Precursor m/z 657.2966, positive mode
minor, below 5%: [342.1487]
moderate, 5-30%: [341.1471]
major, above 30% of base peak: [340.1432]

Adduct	[2M+Na]+
Formula	C17H20FN3O2
Fragments	340.1432 C17H20FN3NaO2+
Rdbe	9
Instrument	Bruker timsTOF Pro 2
Collision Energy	40 eV
Ccs	250.1
